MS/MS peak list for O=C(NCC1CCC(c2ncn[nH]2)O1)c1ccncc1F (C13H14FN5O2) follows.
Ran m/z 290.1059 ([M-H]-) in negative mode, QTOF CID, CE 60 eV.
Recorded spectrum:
strong (>30%): 108.0564 [C5H6N3-] 96.0251 [C5H3FN-]
medium (5-30%): 107.0482 76.0189 [C5H2N-]
weak (<5%): 170.0339 118.0404 [C6H4N3-] 94.0414 [C4H4N3-] 78.0352 [C5H4N-] 77.0153
